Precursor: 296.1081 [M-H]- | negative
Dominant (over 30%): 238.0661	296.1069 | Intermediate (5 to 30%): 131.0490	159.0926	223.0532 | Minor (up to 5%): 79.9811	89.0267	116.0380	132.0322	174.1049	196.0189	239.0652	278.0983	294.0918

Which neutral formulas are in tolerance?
C13H16F5NO (+0.6 ppm), C13H19N3O3S (+2.2 ppm), C11H21F2N3S2 (+3.0 ppm), C12H21ClFNO4 (+3.6 ppm), C15H17F2NO3 (-7.7 ppm); 31 CHNOPSFCl formulas within 10 ppm
Which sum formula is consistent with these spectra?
C13H19N3O3S
What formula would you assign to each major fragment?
238.0661 C10H12N3O2S-; 223.0532 C10H11N2O2S-; 196.0189 C7H6N3O2S-; 159.0926 C10H11N2-; 116.0380 C7H4N2-
Give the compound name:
N-[(2R)-2-hydroxypropyl]-1-(propan-2-yl)-1H-indazole-5-sulfonamide
2D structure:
CC(O)CNS(=O)(=O)c1ccc2c(cnn2C(C)C)c1
Instrument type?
Bruker timsTOF Pro 2
Which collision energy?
stepped 20/40/60 eV
Collision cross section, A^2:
180.5
